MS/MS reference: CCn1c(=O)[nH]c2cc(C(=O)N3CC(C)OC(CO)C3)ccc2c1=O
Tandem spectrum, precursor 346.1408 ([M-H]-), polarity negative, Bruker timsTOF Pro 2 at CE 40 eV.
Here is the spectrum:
188.0578,23; 189.0665,100; 233.0565,9; 234.0606,5; 256.1087,14;
272.0999,5; 318.1094,9; 346.1449,14
